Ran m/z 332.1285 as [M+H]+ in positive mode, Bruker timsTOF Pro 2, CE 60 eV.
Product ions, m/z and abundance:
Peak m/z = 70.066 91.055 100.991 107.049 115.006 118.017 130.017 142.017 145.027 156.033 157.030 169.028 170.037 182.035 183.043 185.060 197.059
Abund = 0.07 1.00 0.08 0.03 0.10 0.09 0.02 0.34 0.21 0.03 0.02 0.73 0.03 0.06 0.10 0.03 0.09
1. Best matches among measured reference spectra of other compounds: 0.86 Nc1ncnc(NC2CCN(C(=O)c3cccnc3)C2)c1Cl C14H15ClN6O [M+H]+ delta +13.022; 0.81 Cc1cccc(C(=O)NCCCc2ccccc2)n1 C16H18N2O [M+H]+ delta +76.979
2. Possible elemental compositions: C13H27ClFNOS2 (+1.7 ppm), C19H19F2NS (+1.8 ppm), C16H18ClN5O (+3.7 ppm), C11H18ClF4N5 (+7.7 ppm); 61 CHNOPSFCl formulas within 10 ppm
3. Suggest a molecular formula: C16H18ClN5O
4. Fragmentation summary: 183.043 C7H8ClN4+, 169.028 C6H6ClN4+, 145.027 C4H6ClN4+, 142.017 C5H5ClN3+, 91.055 C7H7+
5. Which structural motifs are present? amide, benzene ring, pyrrolidine, pyrimidine, aryl chloride
6. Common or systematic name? 1-{3-[(6-amino-5-chloropyrimidin-4-yl)amino]pyrrolidin-1-yl}-2-phenylethan-1-one
7. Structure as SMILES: Nc1ncnc(NC2CCN(C(=O)Cc3ccccc3)C2)c1Cl
